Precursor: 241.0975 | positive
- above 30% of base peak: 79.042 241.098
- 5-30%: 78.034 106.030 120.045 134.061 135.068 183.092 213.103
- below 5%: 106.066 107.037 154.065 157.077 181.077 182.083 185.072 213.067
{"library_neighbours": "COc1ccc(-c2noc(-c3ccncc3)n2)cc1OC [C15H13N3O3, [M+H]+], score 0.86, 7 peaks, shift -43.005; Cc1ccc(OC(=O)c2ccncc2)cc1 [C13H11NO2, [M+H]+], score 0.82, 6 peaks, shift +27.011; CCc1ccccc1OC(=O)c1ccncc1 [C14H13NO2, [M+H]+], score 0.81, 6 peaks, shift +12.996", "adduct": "[M+H]+", "neutral_mass": "240.0899", "formula": "C14H12N2O2", "fragments": "213.103 C13H13N2O+, 183.092 C12H11N2+, 135.068 C8H9NO+, 134.061 C8H8NO+, 120.045 C7H6NO+, 106.030 C6H4NO+, 79.042 C5H5N+, 78.034 C5H4N+", "neutral_losses": "CO (carbon monoxide) to 213.103", "rdbe": "10", "smiles": "O=C(c1ccncc1)N1CCOc2ccccc21", "instrument": "Bruker timsTOF Pro 2", "collision_energy": "stepped 20/40/60 eV", "ccs": "155.1"}
